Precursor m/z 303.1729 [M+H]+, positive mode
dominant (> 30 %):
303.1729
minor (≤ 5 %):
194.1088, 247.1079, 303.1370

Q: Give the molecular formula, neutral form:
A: C15H19FN6
Q: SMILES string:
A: C1CN(c2ncc(F)cn2)CCN1c1ccnc(C(C)C)n1
Q: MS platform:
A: Orbitrap ID-X
Q: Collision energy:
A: NCE 20
